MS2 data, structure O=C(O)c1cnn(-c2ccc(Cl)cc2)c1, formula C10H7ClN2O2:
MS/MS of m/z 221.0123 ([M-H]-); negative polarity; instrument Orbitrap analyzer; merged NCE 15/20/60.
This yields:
50.0031=2 [C3N-] | 126.0113=17 | 150.0109=25 | 177.0216=100 [C9H6ClN2-] | 221.0114=15 [C10H6ClN2O2-]
